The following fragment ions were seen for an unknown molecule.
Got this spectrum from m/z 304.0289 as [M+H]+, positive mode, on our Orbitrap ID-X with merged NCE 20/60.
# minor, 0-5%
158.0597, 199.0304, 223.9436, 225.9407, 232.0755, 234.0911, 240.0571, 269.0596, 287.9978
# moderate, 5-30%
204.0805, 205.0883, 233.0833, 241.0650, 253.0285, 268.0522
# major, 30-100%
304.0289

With [M+H]+ as the ion type, we get M = 304.0289 - 1.0073 = 303.0216.
5 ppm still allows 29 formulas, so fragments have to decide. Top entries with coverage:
C15H11ClNO2P +0.1 ppm, 76%
C16H11Cl2NO -0.5 ppm, 93%
C6H9Cl2F2N7O +0.8 ppm, 93%
C9H10ClF4N3S -1.3 ppm, 48%
C11H8ClF2N3O3 -2.0 ppm, 54%
Tie-break: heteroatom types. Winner C16H11Cl2NO (-0.5 ppm, RDBE 11); runner-up C6H9Cl2F2N7O needs more element kinds.
Main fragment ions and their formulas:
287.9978 C15H8Cl2NO+, loss of CH4
268.0522 C16H11ClNO+, loss of hydrogen chloride (ClH)
253.0285 C15H8ClNO+, loss of CH4Cl
241.0650 C15H12ClN+, loss of CClO
240.0571 C15H11ClN+, loss of CHClO
233.0833 C16H11NO+, loss of Cl2H
232.0755 C16H10NO+, loss of Cl2H2
205.0883 C15H11N+, loss of CHCl2O
204.0805 C15H10N+, loss of CH2Cl2O
Likely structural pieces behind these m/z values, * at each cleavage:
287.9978 *n1c(=O)c(-c2ccc(Cl)cc2)c(Cl)c2ccccc21
233.0833 *c1ccc(-c2c(*)c3ccccc3n(C)c2=O)cc1
232.0755 *c1ccc(-c2c(*)c3ccccc3n(C)c2=O)cc1
Taken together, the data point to 4-chloro-3-(4-chlorophenyl)-1-methyl-2(1H)-quinolinone (C16H11Cl2NO; c12ccccc1c(Cl)c(-c1ccc(Cl)cc1)c(=O)n2C).
